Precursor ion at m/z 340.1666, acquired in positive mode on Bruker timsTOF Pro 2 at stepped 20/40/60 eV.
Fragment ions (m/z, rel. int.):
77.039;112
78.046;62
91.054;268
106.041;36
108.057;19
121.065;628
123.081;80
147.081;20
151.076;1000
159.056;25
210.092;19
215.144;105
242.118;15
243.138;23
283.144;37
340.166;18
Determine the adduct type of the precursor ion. [M+H]+
Formula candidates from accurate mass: C18H26ClNO3 (-2.4 ppm), C19H21N3O3 (+3.0 ppm), C11H26ClN7OS (-4.4 ppm), C15H27ClFNO4 (-5.7 ppm); 43 CHNOPSFCl formulas within 10 ppm
Deduce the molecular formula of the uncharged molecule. C19H21N3O3
Q: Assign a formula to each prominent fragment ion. 151.076 C9H11O2+, 123.081 C8H11O+, 121.065 C8H9O+, 91.054 C7H7+, 77.039 C6H5+
SMILES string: c1(OC)ccc(OC)c(CN(C)C(=O)c2nc(C)n3ccccc23)c1
